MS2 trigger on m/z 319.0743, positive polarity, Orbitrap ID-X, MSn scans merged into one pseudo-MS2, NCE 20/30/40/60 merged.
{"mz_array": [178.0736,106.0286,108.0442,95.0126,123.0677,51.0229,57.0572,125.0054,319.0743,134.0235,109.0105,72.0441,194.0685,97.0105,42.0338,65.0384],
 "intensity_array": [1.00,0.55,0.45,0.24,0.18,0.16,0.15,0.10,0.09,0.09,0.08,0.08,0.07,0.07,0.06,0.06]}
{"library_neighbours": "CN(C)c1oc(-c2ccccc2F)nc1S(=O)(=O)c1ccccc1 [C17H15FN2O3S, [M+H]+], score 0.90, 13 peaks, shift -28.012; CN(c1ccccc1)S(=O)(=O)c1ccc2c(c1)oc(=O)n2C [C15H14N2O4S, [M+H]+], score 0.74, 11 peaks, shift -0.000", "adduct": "[M+H]+", "candidate_formulas": "C15H14N2O4S (-1.3 ppm), C13H8F2N6O2 (-2.1 ppm), C15H12ClFN4O (-4.2 ppm); 40 CHNOPSFCl formulas within 5 ppm", "formula": "C15H14N2O4S", "groups": "sulfone, benzene ring, furan", "smiles": "CN(C)c1oc(-c2ccco2)nc1S(=O)(=O)c1ccccc1"}
